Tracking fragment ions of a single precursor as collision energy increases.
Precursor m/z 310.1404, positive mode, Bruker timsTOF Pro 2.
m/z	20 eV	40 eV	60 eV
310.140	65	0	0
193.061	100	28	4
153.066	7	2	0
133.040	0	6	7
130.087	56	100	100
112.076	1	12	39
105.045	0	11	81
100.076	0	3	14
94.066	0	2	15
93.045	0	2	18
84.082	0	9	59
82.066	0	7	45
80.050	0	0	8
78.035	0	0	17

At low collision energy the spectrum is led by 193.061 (C9H9N2O3+); at high energy, 130.087 (C6H12NO2+) takes over.
Q: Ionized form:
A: [M+H]+
Q: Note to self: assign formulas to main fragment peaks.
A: 193.061 C9H9N2O3+, 130.087 C6H12NO2+, 112.076 C6H10NO+, 105.045 C6H5N2+, 100.076 C5H10NO+, 94.066 C6H8N+, 93.045 C5H5N2+, 84.082 C5H10N+
Q: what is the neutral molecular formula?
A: C14H19N3O5
Q: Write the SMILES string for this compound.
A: COC(=O)c1cccc(NC(=O)CN2CC(O)CC(O)C2)n1
